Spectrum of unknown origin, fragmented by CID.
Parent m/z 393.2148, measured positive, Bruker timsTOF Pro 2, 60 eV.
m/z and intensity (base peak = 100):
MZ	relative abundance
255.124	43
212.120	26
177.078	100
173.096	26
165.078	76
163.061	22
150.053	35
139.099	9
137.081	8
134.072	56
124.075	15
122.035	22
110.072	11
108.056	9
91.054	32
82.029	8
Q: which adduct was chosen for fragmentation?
[M+H]+
Monoisotopic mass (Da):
392.2073
Fragmentation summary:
255.124 C14H15N4O+; 212.120 C13H14N3+; 177.078 C8H9N4O+; 165.078 C7H9N4O+; 163.061 C7H7N4O+; 134.072 C7H8N3+; 122.035 C5H4N3O+; 91.054 C7H7+
Interpret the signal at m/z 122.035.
C5H4N3O+
What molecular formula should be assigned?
C20H24N8O
What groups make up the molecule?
aniline nitrogen, urea, benzene ring, pyrimidine
Top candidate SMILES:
c1ccc(Cc2nnc3n2CC(NC(=O)Nc2cnc(N(C)C)nc2)CC3)cc1
